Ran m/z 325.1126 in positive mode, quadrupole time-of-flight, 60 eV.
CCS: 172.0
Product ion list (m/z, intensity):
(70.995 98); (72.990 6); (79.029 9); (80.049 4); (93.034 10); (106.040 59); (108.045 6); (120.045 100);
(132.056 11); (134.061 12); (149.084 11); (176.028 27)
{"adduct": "[M+H]+", "formula": "C17H16N4OS", "groups": "aniline nitrogen, benzene ring, thiazole, pyrimidine", "smiles": "CC1CN(Cc2csc(-c3ncccn3)n2)c2ccccc2O1", "name": "2-methyl-4-{[2-(pyrimidin-2-yl)-1,3-thiazol-4-yl]methyl}-3,4-dihydro-2H-1,4-benzoxazine"}
